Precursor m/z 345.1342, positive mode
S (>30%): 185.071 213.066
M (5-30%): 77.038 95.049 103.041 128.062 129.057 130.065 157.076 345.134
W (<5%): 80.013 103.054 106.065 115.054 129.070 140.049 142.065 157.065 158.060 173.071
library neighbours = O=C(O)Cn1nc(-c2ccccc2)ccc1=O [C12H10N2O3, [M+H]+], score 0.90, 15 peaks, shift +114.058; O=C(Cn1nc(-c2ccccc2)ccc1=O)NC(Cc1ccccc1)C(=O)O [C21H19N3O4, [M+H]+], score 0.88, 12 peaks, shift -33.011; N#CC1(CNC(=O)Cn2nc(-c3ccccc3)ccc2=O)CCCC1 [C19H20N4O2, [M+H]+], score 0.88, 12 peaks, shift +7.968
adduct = [M+H]+
candidate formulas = C12H17F5N4O2 (-0.7 ppm), C20H16N4O2 (-1.2 ppm), C12H18ClFN8O (-2.0 ppm), C17H25FO2S2 (-3.1 ppm), C15H19F3N4S (-3.9 ppm); 39 CHNOPSFCl formulas within 5 ppm
formula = C20H16N4O2
smiles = c1(-c2ccc(=O)n(Cc3nc(-c4cccc(C)c4)no3)n2)ccccc1
instrument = Orbitrap ID-X, MSn scans merged into one pseudo-MS2
collision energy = stepped or merged NCE 15/20/40/60
